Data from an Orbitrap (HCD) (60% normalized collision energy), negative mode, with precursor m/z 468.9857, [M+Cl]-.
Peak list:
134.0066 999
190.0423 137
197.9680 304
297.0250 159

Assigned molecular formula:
C19H15ClN2O4S2
The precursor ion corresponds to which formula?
C19H15Cl2N2O4S2-
Structural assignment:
O=C(O)CCCc1cc2cc(Cl)ccc2n1S(=O)(=O)c1ccc2ncsc2c1
Common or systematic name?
Lanifibranor
